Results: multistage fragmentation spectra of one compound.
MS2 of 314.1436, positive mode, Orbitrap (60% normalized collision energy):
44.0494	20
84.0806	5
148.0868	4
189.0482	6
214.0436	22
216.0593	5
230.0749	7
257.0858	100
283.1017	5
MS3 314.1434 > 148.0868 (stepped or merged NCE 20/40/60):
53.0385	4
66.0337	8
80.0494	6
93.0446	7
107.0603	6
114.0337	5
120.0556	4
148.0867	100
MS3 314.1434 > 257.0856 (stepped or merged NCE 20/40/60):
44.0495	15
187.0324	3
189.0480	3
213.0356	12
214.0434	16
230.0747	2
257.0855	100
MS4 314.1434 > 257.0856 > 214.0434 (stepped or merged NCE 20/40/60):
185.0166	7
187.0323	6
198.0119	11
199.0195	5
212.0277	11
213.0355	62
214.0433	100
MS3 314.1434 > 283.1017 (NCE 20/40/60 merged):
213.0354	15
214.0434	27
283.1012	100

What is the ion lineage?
C16H20N5S+ -(C3H7N)-> C13H13N4S+ -(C2H5N)-> C11H8N3S+
C16H20N5S+ -(CH5N)-> C15H15N4S+
ADDUCT: [M+H]+
FORMULA: C16H19N5S
NAME: 7,9-dimethyl-4-(4-methylpiperazino)pyrido[3',2':4,5]thieno[3,2-d]pyrimidine
SMILES: Cc1cc(C)c2c(n1)sc1c(N3CCN(C)CC3)ncnc12
